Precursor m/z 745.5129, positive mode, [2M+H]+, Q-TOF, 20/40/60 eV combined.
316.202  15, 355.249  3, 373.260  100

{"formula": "C21H32N4O2", "fragments": "373.260 C21H33N4O2+; 316.202 C18H26N3O2+", "smiles": "CN1CCN(c2cc(C(=O)N3CC(C)(C)OC4(CCCC4)C3)ccn2)CC1"}
